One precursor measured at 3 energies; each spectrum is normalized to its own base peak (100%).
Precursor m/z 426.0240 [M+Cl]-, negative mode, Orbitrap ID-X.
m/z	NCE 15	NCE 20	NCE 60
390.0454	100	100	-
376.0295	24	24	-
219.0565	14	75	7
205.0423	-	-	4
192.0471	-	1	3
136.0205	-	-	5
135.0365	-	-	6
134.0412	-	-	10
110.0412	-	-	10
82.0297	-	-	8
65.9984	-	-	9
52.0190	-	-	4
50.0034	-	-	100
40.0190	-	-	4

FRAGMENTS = 390.0454 C18H11ClF2N3O3-; 376.0295 C17H9ClF2N3O3-
FORMULA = C18H12ClF2N3O3
SMILES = c1(NC(=O)c2nn(-c3ccc(F)cc3)c(=O)cc2OC)ccc(F)c(Cl)c1
